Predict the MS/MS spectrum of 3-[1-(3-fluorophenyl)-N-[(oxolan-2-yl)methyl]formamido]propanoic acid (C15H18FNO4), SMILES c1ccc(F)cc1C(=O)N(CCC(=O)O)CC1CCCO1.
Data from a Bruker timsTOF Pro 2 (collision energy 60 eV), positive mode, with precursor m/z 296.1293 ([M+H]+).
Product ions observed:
strong (>30%): 95.030 [C6H4F+] 123.024 [C7H4FO+]
medium (5-30%): 74.016 [C6H2+] 75.023 [C6H3+]
